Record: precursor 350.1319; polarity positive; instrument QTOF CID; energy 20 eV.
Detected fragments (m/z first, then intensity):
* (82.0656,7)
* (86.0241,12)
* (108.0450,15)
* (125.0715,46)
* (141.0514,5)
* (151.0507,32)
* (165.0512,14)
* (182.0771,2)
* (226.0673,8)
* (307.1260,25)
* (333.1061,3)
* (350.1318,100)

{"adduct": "[M+H]+", "neutral_mass": "349.1238", "precursor_ion": "C17H18F2N3O3+", "fragments": "307.1260 C16H17F2N2O2+; 165.0512 C10H7F2+; 151.0507 C7H7N2O2+; 125.0715 C6H9N2O+; 86.0241 C3H4NO2+", "neutral_losses": "CHNO (isocyanic acid) to 307.1260", "formula": "C17H17F2N3O3", "rdbe": "10", "groups": "amide, alcohol, benzene ring, pyrrolidine, aryl fluoride", "smiles": "Cn1cc(C(N)=O)cc1C(=O)N1CC(O)CC1c1ccc(F)c(F)c1"}
